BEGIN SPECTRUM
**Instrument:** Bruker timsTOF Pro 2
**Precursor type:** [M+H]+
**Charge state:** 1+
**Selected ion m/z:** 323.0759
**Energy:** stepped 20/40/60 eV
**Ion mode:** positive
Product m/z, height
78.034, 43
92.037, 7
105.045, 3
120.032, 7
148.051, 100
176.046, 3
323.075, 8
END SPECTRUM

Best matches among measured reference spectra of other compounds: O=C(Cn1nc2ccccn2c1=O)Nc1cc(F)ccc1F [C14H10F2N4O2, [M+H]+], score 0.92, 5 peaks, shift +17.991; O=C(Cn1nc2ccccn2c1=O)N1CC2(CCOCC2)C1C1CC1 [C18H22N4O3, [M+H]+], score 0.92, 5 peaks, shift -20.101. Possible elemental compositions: C8H17ClF2N4O3S (+2.6 ppm), C14H9F3N4O2 (+2.7 ppm), C12H20ClN2O2PS (+4.5 ppm); 85 CHNOPSFCl formulas within 10 ppm. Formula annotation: C14H9F3N4O2. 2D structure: O=C(Cn1nc2ccccn2c1=O)Nc1ccc(F)c(F)c1F.
